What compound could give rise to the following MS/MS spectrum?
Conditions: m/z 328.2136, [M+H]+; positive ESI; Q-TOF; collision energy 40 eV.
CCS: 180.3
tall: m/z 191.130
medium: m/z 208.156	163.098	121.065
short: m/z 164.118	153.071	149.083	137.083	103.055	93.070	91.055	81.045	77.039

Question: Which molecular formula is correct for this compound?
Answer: C18H25N5O
Question: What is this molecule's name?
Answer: 3-{1-[({1-[6-(methylamino)pyrimidin-4-yl]pyrrolidin-2-yl}methyl)amino]ethyl}phenol
Question: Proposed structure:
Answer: CNc1cc(N2CCCC2CNC(C)c2cccc(O)c2)ncn1
